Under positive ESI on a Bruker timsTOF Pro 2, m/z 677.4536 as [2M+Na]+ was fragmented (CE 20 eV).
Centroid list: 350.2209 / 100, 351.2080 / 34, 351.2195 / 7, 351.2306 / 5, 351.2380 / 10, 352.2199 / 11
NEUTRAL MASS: 327.2311
FORMULA: C20H29N3O
